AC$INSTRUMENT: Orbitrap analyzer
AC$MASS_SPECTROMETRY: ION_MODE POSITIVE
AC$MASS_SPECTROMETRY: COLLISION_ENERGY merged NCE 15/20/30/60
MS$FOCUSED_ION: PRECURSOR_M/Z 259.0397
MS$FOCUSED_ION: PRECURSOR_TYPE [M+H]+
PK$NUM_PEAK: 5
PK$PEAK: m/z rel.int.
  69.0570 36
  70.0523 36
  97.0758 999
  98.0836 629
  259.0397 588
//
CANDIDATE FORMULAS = C10H6N6OS (+0.2 ppm), C10H12ClN2O2P (-0.3 ppm), C11H12Cl2N2O (-0.9 ppm), C7H7FN6O2S (-4.3 ppm); 19 CHNOPSFCl formulas within 5 ppm
FORMULA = C11H12Cl2N2O
PRECURSOR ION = C11H13Cl2N2O+
CLASS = Halobenzenes
GROUPS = benzene ring; aryl chloride
SMILES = CC(Oc1c(Cl)cccc1Cl)C1=NCCN1
NAME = Lofexidine
